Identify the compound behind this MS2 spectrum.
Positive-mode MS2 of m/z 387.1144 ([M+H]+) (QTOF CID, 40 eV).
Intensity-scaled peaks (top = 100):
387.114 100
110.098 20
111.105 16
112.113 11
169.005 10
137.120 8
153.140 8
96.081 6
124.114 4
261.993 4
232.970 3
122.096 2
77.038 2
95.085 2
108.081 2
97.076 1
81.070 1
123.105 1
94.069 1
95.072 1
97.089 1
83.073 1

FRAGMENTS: 169.005 C8H6ClO2+, 153.140 C9H17N2+, 137.120 C9H15N+, 124.114 C8H14N+, 112.113 C7H14N+, 111.105 C7H13N+, 110.098 C7H12N+, 96.081 C6H10N+
FORMULA: C17H23ClN2O4S
RDBE: 7
SMILES: Cc1c(C(=O)O)cc(Cl)cc1S(=O)(=O)N1CCC2(CCCN(C)C2)C1
